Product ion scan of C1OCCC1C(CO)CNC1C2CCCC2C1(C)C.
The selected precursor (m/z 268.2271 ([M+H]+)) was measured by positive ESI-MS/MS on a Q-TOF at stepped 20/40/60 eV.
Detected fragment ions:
strong (>30%): 268.228 [C16H30NO2+] 123.117 [C9H15+] 81.071 [C6H9+]
medium (5-30%): 146.118 [C7H16NO2+] 79.055 [C6H7+] 67.055 [C5H7+]
weak (<5%): 95.086 [C7H11+] 77.039 [C6H5+]
